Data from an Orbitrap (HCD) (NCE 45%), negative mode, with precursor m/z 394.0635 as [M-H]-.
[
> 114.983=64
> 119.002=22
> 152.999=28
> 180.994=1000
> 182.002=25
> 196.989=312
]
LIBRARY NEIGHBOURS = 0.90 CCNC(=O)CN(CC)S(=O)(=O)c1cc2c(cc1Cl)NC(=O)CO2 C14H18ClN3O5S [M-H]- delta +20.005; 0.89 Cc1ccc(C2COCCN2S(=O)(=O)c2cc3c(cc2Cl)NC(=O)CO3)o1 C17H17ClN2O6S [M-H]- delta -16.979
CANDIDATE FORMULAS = C17H18ClN3O4S (+0.3 ppm), C16H18N3O5PS (+0.8 ppm), C13H16F3N5O2S2 (+2.6 ppm), C14H16ClF2N3O6 (+3.1 ppm); 94 CHNOPSFCl formulas within 5 ppm
FORMULA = C17H18ClN3O4S
FRAGMENTS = 180.994 C8H4ClNO2-
SMILES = c1(CN(C(C)C)S(=O)(=O)c2cc3c(cc2Cl)NC(=O)CO3)ccccn1
